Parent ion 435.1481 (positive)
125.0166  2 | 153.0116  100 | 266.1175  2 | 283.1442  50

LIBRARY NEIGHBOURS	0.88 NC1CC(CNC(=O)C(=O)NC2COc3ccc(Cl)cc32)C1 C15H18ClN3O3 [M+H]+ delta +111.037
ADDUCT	[M+H]+
NEUTRAL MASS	434.1413
FORMULA	C23H22N4O3S
PRECURSOR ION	C23H23N4O3S+
RDBE	15
SMILES	COc1ccc(C2=NN(C(=O)CSc3ncccn3)C(c3ccc(OC)cc3)C2)cc1
INSTRUMENT	Orbitrap ID-X
COLLISION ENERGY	20% (normalized)
